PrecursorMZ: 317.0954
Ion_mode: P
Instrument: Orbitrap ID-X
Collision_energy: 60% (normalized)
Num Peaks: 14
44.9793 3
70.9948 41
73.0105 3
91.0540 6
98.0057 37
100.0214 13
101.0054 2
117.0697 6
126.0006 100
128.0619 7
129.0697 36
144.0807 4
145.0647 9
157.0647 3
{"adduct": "[M+H]+", "neutral_mass": "316.0882", "diagnostic_ions": "91.0540 = benzyl/tropylium", "formula": "C16H16N2O3S", "groups": "carboxylic acid; amide; benzene ring; pyrrolidine; thiazole", "smiles": "Cc1ncsc1C(=O)N1CC(C(=O)O)C(c2ccccc2)C1", "name": "(3S,4R)-1-(4-methyl-1,3-thiazole-5-carbonyl)-4-phenylpyrrolidine-3-carboxylic acid"}
